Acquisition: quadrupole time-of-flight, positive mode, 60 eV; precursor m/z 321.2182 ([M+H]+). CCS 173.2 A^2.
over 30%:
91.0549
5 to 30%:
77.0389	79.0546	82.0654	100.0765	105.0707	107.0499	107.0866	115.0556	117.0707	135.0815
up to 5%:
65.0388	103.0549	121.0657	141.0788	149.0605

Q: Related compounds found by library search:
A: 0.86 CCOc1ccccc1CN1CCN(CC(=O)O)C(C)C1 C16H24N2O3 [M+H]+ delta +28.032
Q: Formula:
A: C18H28N2O3
Q: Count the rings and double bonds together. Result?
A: 6
Q: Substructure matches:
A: amide; alcohol; tertiary amine; benzene ring; pyrrolidine
Q: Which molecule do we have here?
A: 1-[(2R,4R)-2-[(dimethylamino)methyl]-4-hydroxypyrrolidin-1-yl]-3-(2-ethoxyphenyl)propan-1-one
Q: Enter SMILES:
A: CCOc1ccccc1CCC(=O)N1CC(O)CC1CN(C)C
